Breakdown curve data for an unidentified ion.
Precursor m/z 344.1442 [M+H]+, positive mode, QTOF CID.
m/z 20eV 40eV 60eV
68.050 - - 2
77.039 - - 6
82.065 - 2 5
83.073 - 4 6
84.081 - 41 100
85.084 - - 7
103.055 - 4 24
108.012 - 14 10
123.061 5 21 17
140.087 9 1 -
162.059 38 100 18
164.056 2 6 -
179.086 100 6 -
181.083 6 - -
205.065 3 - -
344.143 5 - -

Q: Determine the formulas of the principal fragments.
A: 162.059 C6H12NO2S+, 123.061 C8H8F+, 108.012 C2H6NO2S+, 103.055 C8H7+, 84.081 C5H10N+
Q: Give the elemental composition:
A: C15H22FN3O3S
Q: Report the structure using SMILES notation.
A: CS(=O)(=O)N1CCCC(NC(=O)NCCc2ccc(F)cc2)C1
